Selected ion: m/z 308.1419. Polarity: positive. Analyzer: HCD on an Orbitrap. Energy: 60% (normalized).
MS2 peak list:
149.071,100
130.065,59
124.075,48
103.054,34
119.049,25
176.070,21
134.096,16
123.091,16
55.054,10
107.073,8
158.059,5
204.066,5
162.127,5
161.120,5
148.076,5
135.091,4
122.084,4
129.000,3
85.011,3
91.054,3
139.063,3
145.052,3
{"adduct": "[M+H]+", "candidate_formulas": "C10H22ClN7S (+0.1 ppm), C13H23FNO4P (-0.8 ppm), C15H21N3O2S (-2.7 ppm), C9H20F3N3O5 (-2.9 ppm), C16H22NO3P (+2.9 ppm); 16 CHNOPSFCl formulas within 5 ppm", "formula": "C15H21N3O2S", "fragments": "176.070 C10H10NO2+; 149.071 C8H9N2O+; 124.075 C7H10NO+; 123.091 C7H11N2+; 55.054 C4H7+", "groups": "amide, alcohol, thiazole", "smiles": "Cc1nc(-c2c[nH]c(C(=O)NC(C)(C)C(C)(C)O)c2)cs1"}
